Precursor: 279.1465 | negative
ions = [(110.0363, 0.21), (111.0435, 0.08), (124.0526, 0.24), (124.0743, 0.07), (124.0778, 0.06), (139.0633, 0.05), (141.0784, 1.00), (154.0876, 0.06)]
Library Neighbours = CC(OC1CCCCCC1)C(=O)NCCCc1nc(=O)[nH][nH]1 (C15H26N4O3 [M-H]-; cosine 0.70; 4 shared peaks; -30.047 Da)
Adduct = [M-H]-
Formula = C13H20N4O3
Groups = amide
Smiles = O=C(NCCCc1nc(=O)[nH][nH]1)C1OCC2CCCC21
Instrument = Bruker timsTOF Pro 2
Collision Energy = 60 eV
Ccs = 163.4
